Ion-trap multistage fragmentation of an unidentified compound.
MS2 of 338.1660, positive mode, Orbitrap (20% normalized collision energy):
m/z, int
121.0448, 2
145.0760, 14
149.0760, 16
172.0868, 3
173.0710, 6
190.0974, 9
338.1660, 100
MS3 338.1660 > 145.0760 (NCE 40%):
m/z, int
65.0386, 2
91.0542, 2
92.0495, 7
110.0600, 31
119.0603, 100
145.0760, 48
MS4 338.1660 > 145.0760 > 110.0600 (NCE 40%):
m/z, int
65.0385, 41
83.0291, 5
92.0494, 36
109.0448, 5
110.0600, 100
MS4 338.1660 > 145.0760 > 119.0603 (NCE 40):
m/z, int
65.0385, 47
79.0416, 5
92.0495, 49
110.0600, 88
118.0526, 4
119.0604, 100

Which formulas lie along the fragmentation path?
C20H21FN3O+ -(C11H12FNO)-> C9H9N2+ -(C2H2)-> C7H7N2+
1. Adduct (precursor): [M+H]+
2. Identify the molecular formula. C20H20FN3O
3. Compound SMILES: Cc1cccn2c(CC(=O)NCC3(c4ccc(F)cc4)CC3)cnc12
